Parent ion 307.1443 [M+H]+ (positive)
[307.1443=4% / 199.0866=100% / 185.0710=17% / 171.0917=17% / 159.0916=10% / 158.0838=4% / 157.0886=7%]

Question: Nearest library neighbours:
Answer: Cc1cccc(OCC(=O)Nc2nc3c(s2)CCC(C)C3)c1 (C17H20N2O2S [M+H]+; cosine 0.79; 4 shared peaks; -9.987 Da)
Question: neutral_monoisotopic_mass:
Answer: 306.1368
Question: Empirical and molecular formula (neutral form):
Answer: C19H18N2O2
Question: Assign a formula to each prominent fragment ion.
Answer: 199.0866 C12H11N2O+; 185.0710 C11H9N2O+; 171.0917 C11H11N2+
Question: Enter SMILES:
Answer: Cc1cccc(OCC(=O)Nc2cccc3nc(C)ccc23)c1
Question: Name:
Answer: N-(2-methylquinolin-5-yl)-2-(m-tolyloxy)acetamide
Question: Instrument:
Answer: Orbitrap ID-X
Question: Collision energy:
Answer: 45% (normalized)
